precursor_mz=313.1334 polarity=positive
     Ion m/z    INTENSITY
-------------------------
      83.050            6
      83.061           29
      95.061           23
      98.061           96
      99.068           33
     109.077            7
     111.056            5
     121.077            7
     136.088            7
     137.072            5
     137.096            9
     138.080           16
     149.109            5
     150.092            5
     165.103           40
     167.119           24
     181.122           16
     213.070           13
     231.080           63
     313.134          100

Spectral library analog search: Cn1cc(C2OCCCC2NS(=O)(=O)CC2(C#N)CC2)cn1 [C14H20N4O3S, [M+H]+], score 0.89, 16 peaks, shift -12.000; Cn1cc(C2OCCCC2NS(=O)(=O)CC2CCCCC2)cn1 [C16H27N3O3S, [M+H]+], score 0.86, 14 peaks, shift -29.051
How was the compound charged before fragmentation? [M+H]+
Suggest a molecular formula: C13H20N4O3S
Fragmentation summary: 231.080 C9H15N2O3S+, 167.119 C9H15N2O+, 165.103 C9H13N2O+, 98.061 C5H8NO+, 83.061 C4H7N2+
Elucidated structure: Cn1cc(C2OCCCC2NS(=O)(=O)CCCC#N)cn1
MS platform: Bruker timsTOF Pro 2
CE: stepped 20/40/60 eV
CCS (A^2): 164.6
